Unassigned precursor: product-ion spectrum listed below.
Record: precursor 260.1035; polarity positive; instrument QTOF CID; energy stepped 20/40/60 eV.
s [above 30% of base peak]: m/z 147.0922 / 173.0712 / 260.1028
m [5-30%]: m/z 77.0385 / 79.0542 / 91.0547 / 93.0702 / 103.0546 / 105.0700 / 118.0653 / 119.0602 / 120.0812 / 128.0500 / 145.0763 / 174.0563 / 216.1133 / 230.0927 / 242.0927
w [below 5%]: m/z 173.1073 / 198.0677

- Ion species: [M+H]+
- Neutral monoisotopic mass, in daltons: 259.0957
- Annotated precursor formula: C13H14N3O3+
- What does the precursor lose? H2O (water) to 242.0927; CO2 (carbon dioxide) to 216.1133
- Any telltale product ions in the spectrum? 91.0547 = benzyl/tropylium; 77.0385 = phenyl
- What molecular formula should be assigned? C13H13N3O3
- Note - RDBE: 9
- What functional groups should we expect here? carbamate; benzene ring
- Structure, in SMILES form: CCc1ccc(-c2noc(C3COC(=O)N3)n2)cc1
